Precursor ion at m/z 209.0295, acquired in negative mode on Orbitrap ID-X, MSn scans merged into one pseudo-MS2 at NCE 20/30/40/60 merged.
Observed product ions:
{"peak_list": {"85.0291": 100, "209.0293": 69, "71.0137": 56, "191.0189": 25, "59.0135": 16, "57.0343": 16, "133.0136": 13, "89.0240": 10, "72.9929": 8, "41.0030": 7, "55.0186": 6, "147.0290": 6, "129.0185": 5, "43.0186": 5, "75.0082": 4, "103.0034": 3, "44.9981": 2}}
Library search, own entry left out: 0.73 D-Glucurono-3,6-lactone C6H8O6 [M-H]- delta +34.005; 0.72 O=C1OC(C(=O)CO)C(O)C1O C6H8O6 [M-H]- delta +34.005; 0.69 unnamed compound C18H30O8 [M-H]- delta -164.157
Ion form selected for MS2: [M-H]-
Molecular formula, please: C6H10O8
Formula, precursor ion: C6H9O8-
Main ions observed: 191.0189 C6H7O7-; 85.0291 C4H5O2-; 71.0137 C3H3O2-; 59.0135 C2H3O2-; 57.0343 C3H5O-
Which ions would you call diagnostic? 59.0135 = acetate or sugar cross-ring ion
Class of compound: Organooxygen compounds
Canonical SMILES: O=C(O)C(O)C(O)C(O)C(O)C(=O)O
Which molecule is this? mucic acid
Occurs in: Homo sapiens, Solanum lycopersicum, Solanum tuberosum
